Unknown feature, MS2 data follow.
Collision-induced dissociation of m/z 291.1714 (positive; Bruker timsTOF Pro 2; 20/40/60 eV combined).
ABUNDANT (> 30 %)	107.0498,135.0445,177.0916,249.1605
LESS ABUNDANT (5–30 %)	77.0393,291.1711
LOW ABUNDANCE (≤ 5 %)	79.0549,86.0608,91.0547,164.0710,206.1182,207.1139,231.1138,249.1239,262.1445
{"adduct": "[M+H]+", "formula": "C16H22N2O3", "smiles": "CC(C)OC(=O)c1ccc(CN2CCNC(=O)CC2)cc1", "name": "propan-2-yl 4-[(5-oxo-1,4-diazepan-1-yl)methyl]benzoate"}
